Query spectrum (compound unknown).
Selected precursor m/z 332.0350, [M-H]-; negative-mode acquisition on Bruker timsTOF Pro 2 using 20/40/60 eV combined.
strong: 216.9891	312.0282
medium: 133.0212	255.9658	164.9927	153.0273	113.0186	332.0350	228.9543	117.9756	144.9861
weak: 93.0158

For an [M-H]- ion, the uncharged species has mass 332.0350 + 1.0073 = 333.0423 Da.
Elemental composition C12H13F2N3O2S2 (+1.7 ppm, RDBE 7), picked from 91 formulas within 10 ppm.
Diagnostic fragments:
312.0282 C12H11FN3O2S2-, loss of hydrogen fluoride (FH)
255.9658 C8H3FN3O2S2-, loss of C4H9F
The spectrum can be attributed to N-(5-tert-butyl-1,3,4-thiadiazol-2-yl)-2,6-difluorobenzene-1-sulfonamide, C12H13F2N3O2S2, CC(C)(C)c1nnc(NS(=O)(=O)c2c(F)cccc2F)s1.
